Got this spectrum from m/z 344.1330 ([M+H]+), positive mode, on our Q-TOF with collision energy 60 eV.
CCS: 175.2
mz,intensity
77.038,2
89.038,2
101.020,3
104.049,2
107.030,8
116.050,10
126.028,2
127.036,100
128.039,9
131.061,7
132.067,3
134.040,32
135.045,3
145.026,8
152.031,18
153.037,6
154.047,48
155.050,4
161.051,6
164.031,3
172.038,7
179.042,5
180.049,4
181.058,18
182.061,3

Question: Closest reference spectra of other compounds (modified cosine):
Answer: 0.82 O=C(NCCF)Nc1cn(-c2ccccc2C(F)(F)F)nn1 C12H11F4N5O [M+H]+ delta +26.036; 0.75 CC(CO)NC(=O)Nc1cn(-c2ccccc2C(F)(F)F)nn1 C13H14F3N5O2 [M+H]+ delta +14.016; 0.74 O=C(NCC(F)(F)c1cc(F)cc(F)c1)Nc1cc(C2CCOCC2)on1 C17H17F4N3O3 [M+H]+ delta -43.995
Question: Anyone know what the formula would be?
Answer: C14H16F3N5O2
Question: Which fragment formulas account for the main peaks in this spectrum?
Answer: 179.042 C9H5F2N2+, 145.026 C7H4F3+, 127.036 C7H5F2+, 107.030 C7H4F+
Question: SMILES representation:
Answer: CCC(CO)NC(=O)Nc1cn(-c2ccccc2C(F)(F)F)nn1
